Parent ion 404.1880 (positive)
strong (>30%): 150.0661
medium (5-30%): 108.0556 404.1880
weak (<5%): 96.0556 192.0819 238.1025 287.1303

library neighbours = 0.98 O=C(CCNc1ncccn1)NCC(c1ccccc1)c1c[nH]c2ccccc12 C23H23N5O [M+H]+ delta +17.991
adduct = [M+H]+
candidate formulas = C23H22FN5O (-0.3 ppm), C23H30FNS2 (+0.9 ppm), C15H26FN7O3S (+1.3 ppm), C16H28F3NO7 (-2.6 ppm), C15H35ClN3O3PS (-4.5 ppm); 48 CHNOPSFCl formulas within 5 ppm
formula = C23H22FN5O
smiles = O=C(CCNc1ncccn1)NCC(c1ccc(F)cc1)c1c[nH]c2ccccc12
name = N-(2-(4-fluorophenyl)-2-(1H-indol-3-yl)ethyl)-3-(2-pyrimidinylamino)propanamide
instrument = Orbitrap ID-X
collision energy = NCE 20
